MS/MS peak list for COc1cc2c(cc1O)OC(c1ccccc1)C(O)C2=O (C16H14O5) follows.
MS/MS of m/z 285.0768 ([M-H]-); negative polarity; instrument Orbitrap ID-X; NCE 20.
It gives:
285.075	100	C16H13O5-
270.052	21	C15H10O5-
267.065	3	C16H11O4-
